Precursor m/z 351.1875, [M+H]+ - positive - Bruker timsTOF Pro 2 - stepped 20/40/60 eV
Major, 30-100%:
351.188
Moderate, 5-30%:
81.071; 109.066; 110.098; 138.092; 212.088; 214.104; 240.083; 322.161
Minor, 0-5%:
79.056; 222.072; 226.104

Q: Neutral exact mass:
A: 350.1794
Q: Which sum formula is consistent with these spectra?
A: C22H23FN2O
Q: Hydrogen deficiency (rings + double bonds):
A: 12
Q: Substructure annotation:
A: amide; secondary amine; benzene ring; piperidine; aryl fluoride
Q: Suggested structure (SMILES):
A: O=C(C1CC12CCNCC2)N1CCc2cc(-c3cccc(F)c3)ccc21
Q: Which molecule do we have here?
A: 1-{6-azaspiro[2.5]octane-1-carbonyl}-5-(3-fluorophenyl)-2,3-dihydro-1H-indole
